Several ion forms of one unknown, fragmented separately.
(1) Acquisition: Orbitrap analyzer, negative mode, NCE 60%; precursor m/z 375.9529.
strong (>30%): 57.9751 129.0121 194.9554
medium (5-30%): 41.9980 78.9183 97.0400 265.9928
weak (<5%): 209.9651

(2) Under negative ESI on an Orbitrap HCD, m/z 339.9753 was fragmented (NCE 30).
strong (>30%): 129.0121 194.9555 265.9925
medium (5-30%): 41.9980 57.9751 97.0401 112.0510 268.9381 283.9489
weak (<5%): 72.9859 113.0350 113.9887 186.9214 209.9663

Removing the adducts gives 340.9835 from 375.9529 as [M+Cl]-, 340.9826 from 339.9753 as [M-H]-.
{"formula": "C12H12BrN3O2S", "fragments": "from the [M+Cl]- precursor, 78.9183 Br-, 57.9751 CNS-, 41.9980 CNO-", "smiles": "c1(NC(=O)CSc2nnc(CC)o2)cccc(Br)c1"}
